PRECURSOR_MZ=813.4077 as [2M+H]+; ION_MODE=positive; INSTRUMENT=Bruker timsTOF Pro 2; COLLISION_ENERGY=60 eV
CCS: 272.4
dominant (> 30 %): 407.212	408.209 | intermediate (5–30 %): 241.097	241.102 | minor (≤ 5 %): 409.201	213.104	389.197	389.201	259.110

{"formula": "C23H26N4O3", "fragments": "241.097 C14H13N2O2+", "smiles": "O=C(NCC(CO)Cc1cccnc1)c1ccc2c(=O)n3c(nc2c1)CCCCC3"}
